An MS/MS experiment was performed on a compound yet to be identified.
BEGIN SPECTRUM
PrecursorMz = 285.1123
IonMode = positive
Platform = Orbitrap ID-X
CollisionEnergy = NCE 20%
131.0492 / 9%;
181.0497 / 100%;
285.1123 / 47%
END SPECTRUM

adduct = [M+H]+
neutral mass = 284.1049
formula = C17H16O4
rdbe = 10
class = Chalcones and dihydrochalcones
np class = Shikimates and Phenylpropanoids / Flavonoids
groups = ketone, phenol, methoxy, benzene ring
smiles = COc1cc(O)c(C(=O)C=Cc2ccccc2)c(OC)c1
name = Flavokawain b
